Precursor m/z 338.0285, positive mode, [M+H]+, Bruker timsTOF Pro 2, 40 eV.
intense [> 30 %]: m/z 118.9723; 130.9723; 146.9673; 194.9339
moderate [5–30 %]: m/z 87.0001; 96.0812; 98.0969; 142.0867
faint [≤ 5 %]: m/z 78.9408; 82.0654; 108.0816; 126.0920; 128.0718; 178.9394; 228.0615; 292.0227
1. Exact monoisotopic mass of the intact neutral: 337.0209
2. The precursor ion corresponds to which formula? C12H17ClNO4S2+
3. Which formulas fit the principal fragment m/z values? 194.9339 C5H4ClO2S2+, 142.0867 C7H12NO2+, 130.9723 C5H4ClS+, 126.0920 C7H12NO+, 118.9723 C4H4ClS+, 98.0969 C6H12N+, 96.0812 C6H10N+
4. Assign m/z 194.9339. C5H4ClO2S2+
5. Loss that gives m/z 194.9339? C7H13NO2
6. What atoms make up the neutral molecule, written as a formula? C12H16ClNO4S2
7. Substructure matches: carboxylic acid, sulfonamide, piperidine, thiophene, aryl chloride
8. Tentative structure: c1(Cl)sc(S(=O)(=O)N2CCC(C(=O)O)C(C)C2)cc1C
